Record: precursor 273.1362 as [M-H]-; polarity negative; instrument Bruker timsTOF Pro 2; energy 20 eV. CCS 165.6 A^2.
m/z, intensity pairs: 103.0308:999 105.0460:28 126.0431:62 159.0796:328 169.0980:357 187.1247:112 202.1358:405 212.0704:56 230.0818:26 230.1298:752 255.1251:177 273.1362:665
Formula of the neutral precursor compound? C14H18N4O2. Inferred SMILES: CCC(NC(=O)c1ccc(C#N)cn1)(C(N)=O)C(C)C.
